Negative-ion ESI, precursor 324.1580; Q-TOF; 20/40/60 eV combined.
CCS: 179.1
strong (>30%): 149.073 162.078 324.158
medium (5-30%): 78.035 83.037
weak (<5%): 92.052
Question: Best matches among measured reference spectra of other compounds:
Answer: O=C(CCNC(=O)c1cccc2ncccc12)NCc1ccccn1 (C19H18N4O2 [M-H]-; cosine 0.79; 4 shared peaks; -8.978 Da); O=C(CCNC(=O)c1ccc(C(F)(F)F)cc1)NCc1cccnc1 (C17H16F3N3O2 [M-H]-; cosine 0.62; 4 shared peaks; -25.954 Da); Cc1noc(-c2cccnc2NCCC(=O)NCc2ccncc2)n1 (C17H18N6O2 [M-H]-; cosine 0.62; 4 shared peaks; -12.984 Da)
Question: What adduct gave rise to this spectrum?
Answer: [M-H]-
Question: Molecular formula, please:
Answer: C16H19N7O
Question: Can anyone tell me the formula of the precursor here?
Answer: C16H18N7O-
Question: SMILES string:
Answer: Cc1nc2ncnn2c(NCCC(=O)NCc2ccncc2)c1C
